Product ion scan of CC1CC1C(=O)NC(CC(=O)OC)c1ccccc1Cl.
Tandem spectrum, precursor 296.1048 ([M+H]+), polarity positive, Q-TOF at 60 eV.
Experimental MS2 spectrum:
• 77.039 ; intensité 660 <C6H5+>
• 83.049 ; intensité 753 <C5H7O+>
• 91.054 ; intensité 666 <C7H7+>
• 101.039 ; intensité 285 <C8H5+>
• 102.047 ; intensité 259 <C8H6+>
• 105.034 ; intensité 608 <C7H5O+>
• 125.015 ; intensité 239 <C7H6Cl+>
• 137.016 ; intensité 280 <C8H6Cl+>
• 138.995 ; intensité 262
• 140.026 ; intensité 371 <C7H7ClN+>
• 155.027 ; intensité 1000 <C8H8ClO+>
